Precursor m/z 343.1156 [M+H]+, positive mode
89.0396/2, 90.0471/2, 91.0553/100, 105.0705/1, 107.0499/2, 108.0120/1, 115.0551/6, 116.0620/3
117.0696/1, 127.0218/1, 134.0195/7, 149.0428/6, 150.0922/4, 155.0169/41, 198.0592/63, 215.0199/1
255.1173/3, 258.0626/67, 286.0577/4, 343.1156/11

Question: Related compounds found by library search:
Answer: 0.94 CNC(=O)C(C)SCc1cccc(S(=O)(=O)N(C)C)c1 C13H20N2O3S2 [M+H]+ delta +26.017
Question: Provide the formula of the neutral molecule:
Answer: C15H22N2O3S2
Question: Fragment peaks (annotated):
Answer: 286.0577 C12H16NO3S2+, 258.0626 C11H16NO2S2+, 198.0592 C9H12NO2S+, 155.0169 C7H7O2S+, 149.0428 C9H9S+, 91.0553 C7H7+
Question: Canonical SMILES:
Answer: CC(SCc1cccc(S(=O)(=O)N(C)C)c1)C(=O)NC1CC1
Question: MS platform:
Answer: Bruker timsTOF Pro 2
Question: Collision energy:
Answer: stepped 20/40/60 eV
Question: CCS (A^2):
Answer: 170.6
